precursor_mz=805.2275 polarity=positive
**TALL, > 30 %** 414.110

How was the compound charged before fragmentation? [2M+Na]+. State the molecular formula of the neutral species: C18H21N3O5S. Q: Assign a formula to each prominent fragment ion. 414.110 C18H21N3NaO5S+. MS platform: Bruker timsTOF Pro 2. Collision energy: 20/40/60 eV combined. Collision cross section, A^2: 252.7.
